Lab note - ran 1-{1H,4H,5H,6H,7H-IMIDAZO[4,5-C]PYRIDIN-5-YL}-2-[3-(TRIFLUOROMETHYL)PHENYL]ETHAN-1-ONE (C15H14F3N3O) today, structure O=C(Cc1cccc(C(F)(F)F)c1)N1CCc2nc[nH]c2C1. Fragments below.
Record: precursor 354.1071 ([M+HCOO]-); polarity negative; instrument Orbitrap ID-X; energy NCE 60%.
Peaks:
41.9980 100 CNO-
93.0451 86 C5H5N2-
159.0418 42
122.0716 21
44.9976 15
148.0508 13
185.0210 9
